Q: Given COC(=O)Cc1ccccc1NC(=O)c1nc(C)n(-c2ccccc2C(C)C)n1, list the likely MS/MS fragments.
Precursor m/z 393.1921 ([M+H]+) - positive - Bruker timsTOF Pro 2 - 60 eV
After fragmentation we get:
MODERATE (5 to 30%): m/z 115.055 117.058 [C8H7N+] 118.065 [C8H8N+] 119.061 131.061 143.070 144.075 159.094
INTENSE (over 30%): m/z 91.055 [C7H7+] 158.097 228.113 [C13H14N3O+]
CCS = 196.0
